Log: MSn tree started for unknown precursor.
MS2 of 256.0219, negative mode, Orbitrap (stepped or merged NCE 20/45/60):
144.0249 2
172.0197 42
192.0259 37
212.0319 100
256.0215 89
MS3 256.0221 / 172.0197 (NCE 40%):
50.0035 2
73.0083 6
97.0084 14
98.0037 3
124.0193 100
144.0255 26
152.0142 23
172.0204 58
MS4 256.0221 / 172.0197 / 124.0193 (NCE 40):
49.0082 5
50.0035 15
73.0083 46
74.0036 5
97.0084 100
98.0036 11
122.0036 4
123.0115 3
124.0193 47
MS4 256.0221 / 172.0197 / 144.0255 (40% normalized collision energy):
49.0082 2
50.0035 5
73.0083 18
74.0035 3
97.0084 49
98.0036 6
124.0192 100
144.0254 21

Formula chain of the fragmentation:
C11H5F3NO3-, minus CH2F2O2 gives C10H3FNO-, minus CHFO gives C9H2N-
C11H5F3NO3-, minus CH2F2O2 gives C10H3FNO-, minus CO gives C9H3FN-
Ion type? [M-H]-
Molecular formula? C11H6F3NO3
What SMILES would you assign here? O=C(O)c1c[nH]c2c(C(F)(F)F)cccc2c1=O
